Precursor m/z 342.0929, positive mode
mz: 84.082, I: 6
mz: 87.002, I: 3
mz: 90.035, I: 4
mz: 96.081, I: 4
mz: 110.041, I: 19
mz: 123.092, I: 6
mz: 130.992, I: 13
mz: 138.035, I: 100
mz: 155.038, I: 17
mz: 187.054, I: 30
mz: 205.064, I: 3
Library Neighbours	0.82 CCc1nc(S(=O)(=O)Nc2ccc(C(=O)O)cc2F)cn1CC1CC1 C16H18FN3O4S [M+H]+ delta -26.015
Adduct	[M+H]+
Formula	C14H16FN3O4S
Precursor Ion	C14H17FN3O4S+
Smiles	CC(C)Cn1cnc(S(=O)(=O)Nc2ccc(C(=O)O)cc2F)c1
Instrument	Bruker timsTOF Pro 2
Collision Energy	40 eV
Ccs	178.6
